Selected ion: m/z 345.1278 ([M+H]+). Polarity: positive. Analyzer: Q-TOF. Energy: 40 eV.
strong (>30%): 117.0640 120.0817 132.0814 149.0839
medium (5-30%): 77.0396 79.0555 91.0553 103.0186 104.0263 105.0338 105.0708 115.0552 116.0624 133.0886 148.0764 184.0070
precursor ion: C18H21N2O3S+
diagnostic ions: 105.0338 = benzoyl; 91.0553 = benzyl/tropylium
formula: C18H20N2O3S
groups: amide, sulfonamide, benzene ring
smiles: CN(C)C(=O)c1ccc(S(=O)(=O)NCC2Cc3ccccc32)cc1
